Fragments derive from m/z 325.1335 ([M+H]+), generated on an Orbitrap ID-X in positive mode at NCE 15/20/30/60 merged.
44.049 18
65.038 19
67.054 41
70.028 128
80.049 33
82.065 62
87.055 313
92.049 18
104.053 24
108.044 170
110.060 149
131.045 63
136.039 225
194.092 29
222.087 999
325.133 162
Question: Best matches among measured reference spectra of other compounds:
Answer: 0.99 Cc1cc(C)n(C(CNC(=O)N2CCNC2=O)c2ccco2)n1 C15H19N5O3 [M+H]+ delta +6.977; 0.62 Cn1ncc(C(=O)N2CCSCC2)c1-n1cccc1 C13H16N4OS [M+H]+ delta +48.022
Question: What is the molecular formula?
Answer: C14H20N4O3S
Question: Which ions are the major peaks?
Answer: 222.087 C10H12N3O3+, 136.039 C7H6NO2+, 87.055 C3H7N2O+
Question: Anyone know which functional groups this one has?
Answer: imide, tertiary amine, urea, thioether, furan
Question: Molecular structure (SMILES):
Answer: O=C1NCCN1C(=O)NCC(c1ccco1)N1CCSCC1
